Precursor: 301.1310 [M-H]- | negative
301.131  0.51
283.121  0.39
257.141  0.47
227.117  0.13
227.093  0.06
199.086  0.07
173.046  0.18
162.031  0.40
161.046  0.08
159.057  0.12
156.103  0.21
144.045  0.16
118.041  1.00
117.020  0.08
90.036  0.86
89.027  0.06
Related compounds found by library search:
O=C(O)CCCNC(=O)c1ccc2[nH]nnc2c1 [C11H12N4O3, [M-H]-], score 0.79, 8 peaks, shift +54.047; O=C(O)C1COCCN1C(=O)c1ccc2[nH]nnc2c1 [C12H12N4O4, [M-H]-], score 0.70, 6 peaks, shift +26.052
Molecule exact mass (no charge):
302.1379
Formula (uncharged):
C15H18N4O3
Major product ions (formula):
257.141 C14H17N4O-, 118.041 C6H4N3-, 90.036 C6H4N-
Translate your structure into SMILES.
O=C(O)CCC1CCCCN1C(=O)c1ccc2[nH]nnc2c1
Proper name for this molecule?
3-[1-(1H-1,2,3-benzotriazole-5-carbonyl)piperidin-2-yl]propanoic acid
Instrument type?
Bruker timsTOF Pro 2
Energy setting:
40 eV
CCS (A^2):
167.6
